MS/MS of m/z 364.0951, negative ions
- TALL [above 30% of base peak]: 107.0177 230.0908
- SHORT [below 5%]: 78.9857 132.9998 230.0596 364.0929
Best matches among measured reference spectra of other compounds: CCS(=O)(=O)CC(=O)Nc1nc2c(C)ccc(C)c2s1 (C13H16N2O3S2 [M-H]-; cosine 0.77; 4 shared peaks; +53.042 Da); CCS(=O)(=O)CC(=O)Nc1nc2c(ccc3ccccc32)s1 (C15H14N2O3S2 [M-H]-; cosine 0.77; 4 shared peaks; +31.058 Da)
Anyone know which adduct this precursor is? [M-H]-
So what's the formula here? C14H18F3N3O3S
Any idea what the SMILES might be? CC(C(=O)N1CCN(c2ccc(C(F)(F)F)cn2)CC1)S(C)(=O)=O
Which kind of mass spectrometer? Bruker timsTOF Pro 2
CE: 20 eV
CCS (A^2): 181.4
